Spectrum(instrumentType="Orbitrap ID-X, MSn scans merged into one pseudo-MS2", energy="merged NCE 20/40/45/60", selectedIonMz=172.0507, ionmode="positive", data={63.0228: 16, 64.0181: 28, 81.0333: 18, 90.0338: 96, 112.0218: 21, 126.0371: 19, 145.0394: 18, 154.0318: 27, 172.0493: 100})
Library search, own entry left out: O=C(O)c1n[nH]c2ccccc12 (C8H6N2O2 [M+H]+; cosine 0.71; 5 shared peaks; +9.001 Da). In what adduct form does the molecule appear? [M+H-H2O]+. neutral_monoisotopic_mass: 189.0538. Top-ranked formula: C9H7N3O2. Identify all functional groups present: carboxylic acid, benzene ring. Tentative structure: O=C(O)c1ccccc1-n1cncn1.
